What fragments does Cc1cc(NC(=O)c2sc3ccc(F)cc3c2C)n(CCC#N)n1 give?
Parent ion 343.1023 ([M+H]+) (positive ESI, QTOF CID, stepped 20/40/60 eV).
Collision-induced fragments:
30-100%:
165.0173 [C9H6FS+], 193.0123 [C10H6FOS+]
5-30%:
134.0717 [C7H8N3+], 145.0110 [C9H5S+], 343.1031 [C17H16FN4OS+]
0-5%:
121.0453, 124.0510 [C5H6N3O+], 133.0453, 290.0766 [C14H13FN3OS+]
Ion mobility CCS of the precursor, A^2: 183.7
